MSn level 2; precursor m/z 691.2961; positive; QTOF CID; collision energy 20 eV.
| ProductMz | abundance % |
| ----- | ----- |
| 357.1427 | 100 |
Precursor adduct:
[2M+Na]+
Give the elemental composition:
C17H22N2O5
Which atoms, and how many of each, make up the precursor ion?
C34H44N4NaO10+
